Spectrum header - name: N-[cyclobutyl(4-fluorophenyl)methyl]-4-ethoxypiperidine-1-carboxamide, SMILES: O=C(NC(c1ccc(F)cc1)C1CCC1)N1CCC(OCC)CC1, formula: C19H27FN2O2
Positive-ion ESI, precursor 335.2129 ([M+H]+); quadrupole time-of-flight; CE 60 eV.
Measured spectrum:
83.0300 / 9, 84.0814 / 6 [C5H10N+], 109.0454 / 100 [C7H6F+]
